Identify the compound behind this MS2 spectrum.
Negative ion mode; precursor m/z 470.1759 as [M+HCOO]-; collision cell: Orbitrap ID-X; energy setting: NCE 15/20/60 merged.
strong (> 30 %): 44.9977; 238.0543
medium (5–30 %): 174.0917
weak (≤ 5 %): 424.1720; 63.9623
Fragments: 424.1720 C23H26N3O3S-; 238.0543 C11H12NO3S-; 174.0917 C11H12NO-
Formula: C23H27N3O3S
Rdbe: 12
Smiles: O=C(C)N1CCCc2ccc(S(=O)(=O)N(Cc3ccc(C#N)cc3)CC(C)C)cc21
